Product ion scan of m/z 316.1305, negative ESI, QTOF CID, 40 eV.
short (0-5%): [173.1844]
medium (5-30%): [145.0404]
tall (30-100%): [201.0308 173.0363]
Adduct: [M-H]-
Neutral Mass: 317.1376
Formula: C16H19N3O4
Fragments: 201.0308 C10H5N2O3-, 173.0363 C9H5N2O2-, 145.0404 C8H5N2O-
Smiles: CC1CN(C(=O)Cn2c(=O)[nH]c(=O)c3ccccc32)CCC1O
